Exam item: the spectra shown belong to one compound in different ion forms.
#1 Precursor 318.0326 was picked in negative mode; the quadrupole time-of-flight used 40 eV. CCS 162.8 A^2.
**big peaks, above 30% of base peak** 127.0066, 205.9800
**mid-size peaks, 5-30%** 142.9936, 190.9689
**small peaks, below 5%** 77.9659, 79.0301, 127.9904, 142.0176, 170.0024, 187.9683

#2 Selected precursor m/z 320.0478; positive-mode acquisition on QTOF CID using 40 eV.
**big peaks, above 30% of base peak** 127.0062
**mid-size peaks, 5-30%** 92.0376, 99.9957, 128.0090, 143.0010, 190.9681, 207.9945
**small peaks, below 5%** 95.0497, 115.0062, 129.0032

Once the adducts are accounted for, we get 319.0399 from 318.0326 as [M-H]-, 319.0405 from 320.0478 as [M+H]+.
Q: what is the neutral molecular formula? C11H14ClN3O4S. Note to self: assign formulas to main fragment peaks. from the [M+H]+ precursor, 207.9945 C5H7ClN3O2S+; 190.9681 C5H4ClN2O2S+; 95.0497 C6H7O+; 92.0376 C5H4N2+. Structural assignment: Nc1ncc(Cl)cc1S(=O)(=O)NC(C)(C(=O)O)C1CC1.
